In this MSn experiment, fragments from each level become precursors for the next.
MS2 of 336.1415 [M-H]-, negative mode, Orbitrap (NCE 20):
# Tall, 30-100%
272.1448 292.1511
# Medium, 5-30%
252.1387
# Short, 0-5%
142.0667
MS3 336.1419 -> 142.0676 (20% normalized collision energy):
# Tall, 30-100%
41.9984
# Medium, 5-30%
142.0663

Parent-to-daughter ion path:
C18H20F2NO3- -(C11H11FO2)-> C7H9FNO-
- Proposed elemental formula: C18H21F2NO3
- Candidate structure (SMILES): O=C(C1CCC(F)(F)CC1)N1CCC(C(=O)O)(c2ccccc2)C1
